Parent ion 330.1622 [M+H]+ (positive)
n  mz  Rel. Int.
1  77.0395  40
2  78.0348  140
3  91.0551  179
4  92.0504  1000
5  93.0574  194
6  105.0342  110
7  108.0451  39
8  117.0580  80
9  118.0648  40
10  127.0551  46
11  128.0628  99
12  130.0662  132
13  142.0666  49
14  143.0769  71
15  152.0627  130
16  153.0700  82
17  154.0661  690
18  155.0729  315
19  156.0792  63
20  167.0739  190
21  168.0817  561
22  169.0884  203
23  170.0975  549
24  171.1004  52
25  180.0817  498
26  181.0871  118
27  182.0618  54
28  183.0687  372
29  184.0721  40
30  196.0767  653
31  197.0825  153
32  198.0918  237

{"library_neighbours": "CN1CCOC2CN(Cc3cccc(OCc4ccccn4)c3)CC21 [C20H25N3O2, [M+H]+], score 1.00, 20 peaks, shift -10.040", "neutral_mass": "329.1540", "formula": "C18H20FN3O2", "fragments": "198.0918 C13H12NO+, 180.0817 C10H11FNO+, 168.0817 C9H11FNO+, 167.0739 C9H10FNO+, 130.0662 C6H9FNO+", "smiles": "NC(=O)C1CC(F)CN1Cc1cccc(OCc2ccccn2)c1", "instrument": "Bruker timsTOF Pro 2", "collision_energy": "60 eV", "ccs": "169.7"}
